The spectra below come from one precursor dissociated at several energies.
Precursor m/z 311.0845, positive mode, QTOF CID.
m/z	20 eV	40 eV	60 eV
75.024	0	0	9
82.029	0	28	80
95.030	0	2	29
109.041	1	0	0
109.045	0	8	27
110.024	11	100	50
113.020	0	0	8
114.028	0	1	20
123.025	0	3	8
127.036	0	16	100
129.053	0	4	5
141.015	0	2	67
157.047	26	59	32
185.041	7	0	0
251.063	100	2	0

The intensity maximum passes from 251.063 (C12H9F2N2O2+) at low energy to 127.036 (C7H5F2+) at high energy.
adduct: [M+H]+
fragments: 251.063 C12H9F2N2O2+; 157.047 C8H7F2O+; 141.015 C7H3F2O+; 127.036 C7H5F2+; 114.028 C6H4F2+; 110.024 C5H4NO2+; 109.045 C7H6F+; 95.030 C6H4F+
formula: C14H12F2N2O4
name: methyl 2-(2,5-difluorophenyl)-2-[(3-methyl-1,2-oxazol-5-yl)formamido]acetate
smiles: COC(=O)C(NC(=O)c1cc(C)no1)c1cc(F)ccc1F
